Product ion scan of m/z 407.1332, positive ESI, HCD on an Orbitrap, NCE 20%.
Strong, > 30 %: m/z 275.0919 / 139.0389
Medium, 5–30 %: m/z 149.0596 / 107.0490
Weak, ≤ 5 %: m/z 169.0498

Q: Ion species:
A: [M+H]+
Q: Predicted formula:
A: C20H22O9
Q: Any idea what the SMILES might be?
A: OCC1OC(Oc2cc(O)c3c(c2)OC(c2ccc(O)cc2)C(O)C3)C(O)C1O
